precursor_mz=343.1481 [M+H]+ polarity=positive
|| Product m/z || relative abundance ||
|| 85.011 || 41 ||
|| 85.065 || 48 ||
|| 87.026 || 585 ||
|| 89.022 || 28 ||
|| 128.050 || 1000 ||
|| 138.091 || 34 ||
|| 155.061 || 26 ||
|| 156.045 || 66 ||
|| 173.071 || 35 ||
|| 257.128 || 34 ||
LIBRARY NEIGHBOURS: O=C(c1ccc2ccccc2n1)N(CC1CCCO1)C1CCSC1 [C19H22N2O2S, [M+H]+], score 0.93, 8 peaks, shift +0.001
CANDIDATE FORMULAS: C19H19F5 (+0.4 ppm), C19H22N2O2S (+1.8 ppm), C17H24FO4P (+3.5 ppm), C13H24F2N2O4S (-4.9 ppm), C10H22N4O9 (+6.3 ppm); 65 CHNOPSFCl formulas within 10 ppm
FORMULA: C19H22N2O2S
SMILES: O=C(c1nccc2ccccc12)N(CC1CCCO1)C1CCSC1
INSTRUMENT: Bruker timsTOF Pro 2
COLLISION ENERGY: 40 eV
CCS: 179.5
